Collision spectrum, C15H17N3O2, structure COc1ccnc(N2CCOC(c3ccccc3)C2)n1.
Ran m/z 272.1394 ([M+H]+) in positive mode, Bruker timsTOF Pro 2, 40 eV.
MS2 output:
peak_mz  Abund
109.040  100
152.082  70
150.067  52
83.061  33
226.098  30
128.056  29
137.059  17
96.047  17
228.113  16
136.051  16
144.078  15
91.055  13
93.045  13
129.070  13
105.070  12
95.061  10
103.054  10
159.092  8
212.082  8
70.029  7
